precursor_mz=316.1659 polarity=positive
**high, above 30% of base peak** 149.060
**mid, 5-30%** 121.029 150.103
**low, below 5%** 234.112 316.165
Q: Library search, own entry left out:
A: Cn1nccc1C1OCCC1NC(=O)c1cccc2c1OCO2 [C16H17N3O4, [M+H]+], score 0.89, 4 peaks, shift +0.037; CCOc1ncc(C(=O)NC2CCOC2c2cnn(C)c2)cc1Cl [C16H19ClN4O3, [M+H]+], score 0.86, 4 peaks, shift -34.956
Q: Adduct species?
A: [M+H]+
Q: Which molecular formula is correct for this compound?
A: C17H21N3O3
Q: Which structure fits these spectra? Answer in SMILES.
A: CCOc1ccc(C(=O)NC2CCOC2c2cnn(C)c2)cc1
Q: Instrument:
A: Bruker timsTOF Pro 2
Q: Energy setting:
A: 20 eV
Q: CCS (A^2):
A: 181.6
